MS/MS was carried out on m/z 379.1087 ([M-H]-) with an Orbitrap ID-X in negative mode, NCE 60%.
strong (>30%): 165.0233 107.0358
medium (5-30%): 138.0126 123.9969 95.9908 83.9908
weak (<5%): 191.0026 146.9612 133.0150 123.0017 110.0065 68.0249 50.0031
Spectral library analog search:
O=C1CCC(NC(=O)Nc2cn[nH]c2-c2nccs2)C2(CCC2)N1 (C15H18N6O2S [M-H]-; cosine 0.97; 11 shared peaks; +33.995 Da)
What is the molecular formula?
C17H16N8OS
Identify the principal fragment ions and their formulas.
191.0026 C7H3N4OS-, 165.0233 C6H5N4S-, 107.0358 C4H3N4-, 83.9908 C3H2NS-, 50.0031 C3N-
SMILES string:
O=C(NCc1ccccc1Cn1cncn1)Nc1cn[nH]c1-c1nccs1
